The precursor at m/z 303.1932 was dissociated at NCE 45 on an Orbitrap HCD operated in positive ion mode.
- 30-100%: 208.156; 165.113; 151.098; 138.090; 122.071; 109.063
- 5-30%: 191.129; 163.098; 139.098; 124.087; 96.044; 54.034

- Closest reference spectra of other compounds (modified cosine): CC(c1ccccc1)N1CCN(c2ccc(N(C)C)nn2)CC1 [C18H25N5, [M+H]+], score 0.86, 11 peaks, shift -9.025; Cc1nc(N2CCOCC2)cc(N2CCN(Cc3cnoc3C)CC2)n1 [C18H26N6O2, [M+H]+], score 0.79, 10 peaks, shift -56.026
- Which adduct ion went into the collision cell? [M+H]+
- Top-ranked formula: C15H22N6O
- Label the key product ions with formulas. 208.156 C10H18N5+; 165.113 C8H13N4+; 138.090 C6H10N4+
- rdbe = 8
- Top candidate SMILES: Cc1oncc1CN1CCN(c2ccc(N(C)C)nn2)CC1
- Record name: N,N-dimethyl-6-{4-[(5-methyl-1,2-oxazol-4-yl)methyl]piperazin-1-yl}pyridazin-3-amine
